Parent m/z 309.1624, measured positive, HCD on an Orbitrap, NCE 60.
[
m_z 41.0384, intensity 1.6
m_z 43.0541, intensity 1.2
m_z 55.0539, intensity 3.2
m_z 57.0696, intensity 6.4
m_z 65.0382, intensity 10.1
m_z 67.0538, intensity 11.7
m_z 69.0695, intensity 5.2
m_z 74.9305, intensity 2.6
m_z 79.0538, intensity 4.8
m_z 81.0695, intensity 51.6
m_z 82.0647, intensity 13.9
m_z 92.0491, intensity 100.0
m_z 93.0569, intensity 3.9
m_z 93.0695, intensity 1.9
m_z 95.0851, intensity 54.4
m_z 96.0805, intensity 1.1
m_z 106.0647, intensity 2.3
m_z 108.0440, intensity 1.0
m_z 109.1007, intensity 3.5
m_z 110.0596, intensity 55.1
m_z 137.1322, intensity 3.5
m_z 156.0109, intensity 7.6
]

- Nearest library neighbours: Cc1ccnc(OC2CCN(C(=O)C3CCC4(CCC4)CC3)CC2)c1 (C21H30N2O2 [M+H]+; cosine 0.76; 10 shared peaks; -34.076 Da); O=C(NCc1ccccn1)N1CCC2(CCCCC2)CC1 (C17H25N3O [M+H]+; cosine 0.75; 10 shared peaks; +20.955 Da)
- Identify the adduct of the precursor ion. [M+H]+
- Elemental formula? C16H24N2O2S
- Class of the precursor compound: Benzenesulfonamides
- Structural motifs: aniline nitrogen; sulfonamide; benzene ring; pyrrolidine
- Any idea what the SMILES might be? CC1(C)CC2CC(C)(CN2S(=O)(=O)c2cccc(N)c2)C1
